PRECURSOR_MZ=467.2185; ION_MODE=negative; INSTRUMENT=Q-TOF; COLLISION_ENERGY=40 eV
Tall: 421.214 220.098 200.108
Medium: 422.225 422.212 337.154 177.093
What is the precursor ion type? [M+HCOO]-
What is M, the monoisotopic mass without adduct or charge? 422.2206
Annotated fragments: 422.225 C25H30N2O4-, 421.214 C25H29N2O4-, 220.098 C12H14NO3-, 200.108 C13H14NO-, 177.093 C11H13O2-
What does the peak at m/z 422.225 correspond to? C25H30N2O4-
Q: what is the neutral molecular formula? C25H30N2O4
What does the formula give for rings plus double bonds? 12
Annotated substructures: amide, benzene ring, piperidine
SMILES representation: O=C(NCc1ccccc1)C1CCN(C(=O)c2cccc(OCC3CCCO3)c2)CC1
